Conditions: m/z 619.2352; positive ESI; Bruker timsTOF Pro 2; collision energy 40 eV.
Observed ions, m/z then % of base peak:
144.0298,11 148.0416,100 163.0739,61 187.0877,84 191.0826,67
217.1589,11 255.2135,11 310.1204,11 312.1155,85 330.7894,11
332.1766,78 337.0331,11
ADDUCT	[2M+H]+
FORMULA	C14H19N3O3S
FRAGMENTS	310.1204 C14H20N3O3S+; 187.0877 C11H11N2O+
RDBE	7
SMILES	CC(C)c1nc(COc2cccc(N=S(C)(C)=O)c2)no1
